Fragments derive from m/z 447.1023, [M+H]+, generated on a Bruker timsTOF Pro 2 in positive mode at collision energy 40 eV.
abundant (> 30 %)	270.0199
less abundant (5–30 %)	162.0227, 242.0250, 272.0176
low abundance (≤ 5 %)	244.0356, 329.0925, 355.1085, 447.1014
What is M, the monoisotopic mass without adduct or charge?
446.0946
What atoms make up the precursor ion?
C19H22F3N2O3S2+
Fragment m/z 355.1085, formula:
C17H18F3N2OS+
Formula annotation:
C19H21F3N2O3S2
Unsaturation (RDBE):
9
List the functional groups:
amide, sulfone, benzene ring, thiazole, trifluoromethyl
Library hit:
N-(1,1-dioxo-1lambda6-thiolan-3-yl)-4-methyl-N-propyl-2-[4-(trifluoromethyl)phenyl]-1,3-thiazole-5-carboxamide
Output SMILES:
C1C(N(CCC)C(=O)c2sc(-c3ccc(C(F)(F)F)cc3)nc2C)CCS1(=O)=O
